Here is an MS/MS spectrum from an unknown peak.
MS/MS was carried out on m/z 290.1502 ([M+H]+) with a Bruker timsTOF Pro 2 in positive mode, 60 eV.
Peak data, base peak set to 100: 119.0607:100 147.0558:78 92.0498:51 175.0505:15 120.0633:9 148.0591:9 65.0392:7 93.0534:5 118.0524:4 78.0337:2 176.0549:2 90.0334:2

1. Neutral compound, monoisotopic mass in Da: 289.1426
2. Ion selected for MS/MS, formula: C15H20N3O3+
3. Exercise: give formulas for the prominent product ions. 175.0505 C9H7N2O2+; 147.0558 C8H7N2O+; 119.0607 C7H7N2+
4. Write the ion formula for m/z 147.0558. C8H7N2O+
5. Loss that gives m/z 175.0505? C6H13NO
6. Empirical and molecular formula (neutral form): C15H19N3O3
7. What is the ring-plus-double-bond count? 8
8. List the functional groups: amide, benzene ring, morpholine, imidazole
9. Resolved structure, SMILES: CC1CN(C(=O)c2ccc3c(c2)[nH]c(=O)n3C)CC(C)O1
